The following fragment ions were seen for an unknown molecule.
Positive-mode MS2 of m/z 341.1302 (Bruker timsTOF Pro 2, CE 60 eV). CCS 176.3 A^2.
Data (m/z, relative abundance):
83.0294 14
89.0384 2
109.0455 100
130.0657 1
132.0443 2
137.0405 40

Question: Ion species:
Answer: [M+H]+
Question: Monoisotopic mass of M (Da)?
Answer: 340.1223
Question: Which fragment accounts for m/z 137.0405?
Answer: C8H6FO+
Question: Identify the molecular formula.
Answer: C19H17FN2O3
Question: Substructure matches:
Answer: amide; imide; benzene ring; aryl fluoride
Question: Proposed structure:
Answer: O=C1NC(=O)CC1Cc1ccc(NC(=O)c2cc(F)ccc2C)cc1
Question: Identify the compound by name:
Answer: N-{4-[(2,5-dioxopyrrolidin-3-yl)methyl]phenyl}-5-fluoro-2-methylbenzamide
